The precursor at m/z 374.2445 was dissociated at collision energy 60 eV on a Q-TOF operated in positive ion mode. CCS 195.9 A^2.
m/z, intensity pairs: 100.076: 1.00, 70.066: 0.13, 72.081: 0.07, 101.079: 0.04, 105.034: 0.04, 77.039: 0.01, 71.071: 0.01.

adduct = [M+H]+
formula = C21H31N3O3
smiles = CCCN(C(=O)C1COCCN1C)C1CCN(C(=O)c2ccccc2)CC1
